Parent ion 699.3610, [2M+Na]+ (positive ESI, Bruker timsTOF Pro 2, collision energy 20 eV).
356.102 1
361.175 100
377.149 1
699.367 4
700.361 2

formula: C18H22N6O
precursor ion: C36H44N12NaO2+
fragments: 361.175 C18H22N6NaO+
